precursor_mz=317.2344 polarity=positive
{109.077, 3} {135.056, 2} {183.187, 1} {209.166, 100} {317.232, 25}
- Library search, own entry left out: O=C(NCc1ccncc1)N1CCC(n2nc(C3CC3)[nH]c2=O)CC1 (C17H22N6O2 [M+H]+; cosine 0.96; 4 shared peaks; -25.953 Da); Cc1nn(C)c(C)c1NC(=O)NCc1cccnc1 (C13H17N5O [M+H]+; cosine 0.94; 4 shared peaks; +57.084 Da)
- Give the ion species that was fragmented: [M+H]+
- Enter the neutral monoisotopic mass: 316.2263
- Anyone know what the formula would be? C18H28N4O
- Peak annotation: 209.166 C12H21N2O+; 109.077 C6H9N2+
- IHD? 7
- Putative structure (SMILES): O=C(NCc1ccccn1)NC1CCN(C2CCCCC2)CC1
- MS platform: Bruker timsTOF Pro 2
- CE: 20 eV
- CCS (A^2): 179.9
